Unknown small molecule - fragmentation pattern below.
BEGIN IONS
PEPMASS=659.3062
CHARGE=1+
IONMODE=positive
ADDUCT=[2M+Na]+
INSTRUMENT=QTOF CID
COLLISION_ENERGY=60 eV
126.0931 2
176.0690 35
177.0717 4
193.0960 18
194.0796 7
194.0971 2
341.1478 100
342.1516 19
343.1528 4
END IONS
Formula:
C17H22N2O4
Putative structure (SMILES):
O=C(O)CC(NC(=O)CN1CCCCCC1=O)c1ccccc1
